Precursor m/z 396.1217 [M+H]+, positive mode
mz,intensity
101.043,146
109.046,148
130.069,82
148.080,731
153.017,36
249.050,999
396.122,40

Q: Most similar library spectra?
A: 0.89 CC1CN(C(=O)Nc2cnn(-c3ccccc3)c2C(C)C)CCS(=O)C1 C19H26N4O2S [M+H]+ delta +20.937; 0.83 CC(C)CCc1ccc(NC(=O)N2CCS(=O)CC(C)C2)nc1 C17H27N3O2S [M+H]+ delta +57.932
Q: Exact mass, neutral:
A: 395.1137
Q: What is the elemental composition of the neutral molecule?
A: C18H22FN3O2S2
Q: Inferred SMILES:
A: Cc1nc(NC(=O)N2CCS(=O)CC(C)C2)sc1Cc1ccccc1F
Q: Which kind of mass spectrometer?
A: Bruker timsTOF Pro 2
Q: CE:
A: 20/40/60 eV combined
Q: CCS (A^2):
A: 193.0
